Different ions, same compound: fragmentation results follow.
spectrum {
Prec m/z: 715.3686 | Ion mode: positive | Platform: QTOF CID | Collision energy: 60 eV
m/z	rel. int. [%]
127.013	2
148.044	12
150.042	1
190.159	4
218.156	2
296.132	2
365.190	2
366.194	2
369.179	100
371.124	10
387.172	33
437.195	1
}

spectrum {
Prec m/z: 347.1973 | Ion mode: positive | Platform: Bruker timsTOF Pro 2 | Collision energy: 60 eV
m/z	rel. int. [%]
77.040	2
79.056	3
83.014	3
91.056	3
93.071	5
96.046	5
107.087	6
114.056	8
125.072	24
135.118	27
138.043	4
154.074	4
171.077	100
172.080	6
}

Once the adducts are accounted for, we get 346.1897 from 715.3686 as [2M+Na]+; 346.1900 from 347.1973 as [M+H]+.
Formula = C19H26N2O4
Fragments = from the [M+H]+ precursor, 171.077 C7H11N2O3+, 135.118 C10H15+, 125.072 C6H9N2O+, 107.087 C8H11+, 93.071 C7H9+
Smiles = Cn1c(COC(=O)CC23CC4CC(CC(C4)C2)C3)cc(=O)n(C)c1=O
